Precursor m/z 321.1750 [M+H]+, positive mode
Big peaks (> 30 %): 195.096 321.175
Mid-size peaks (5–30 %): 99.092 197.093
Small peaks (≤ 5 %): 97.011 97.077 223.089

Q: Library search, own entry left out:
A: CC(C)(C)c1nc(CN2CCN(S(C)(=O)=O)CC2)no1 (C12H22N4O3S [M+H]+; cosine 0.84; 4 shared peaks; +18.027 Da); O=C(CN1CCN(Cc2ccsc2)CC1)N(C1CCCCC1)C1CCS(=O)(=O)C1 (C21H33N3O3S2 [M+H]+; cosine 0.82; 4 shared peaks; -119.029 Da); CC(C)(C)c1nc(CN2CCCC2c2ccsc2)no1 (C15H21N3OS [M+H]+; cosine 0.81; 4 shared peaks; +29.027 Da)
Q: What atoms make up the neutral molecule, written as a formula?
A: C16H24N4OS
Q: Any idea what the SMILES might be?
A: CC(C)(C)c1nnc(CN2CCN(Cc3ccsc3)CC2)o1
Q: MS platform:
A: Bruker timsTOF Pro 2
Q: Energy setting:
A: 20 eV
Q: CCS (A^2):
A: 178.0
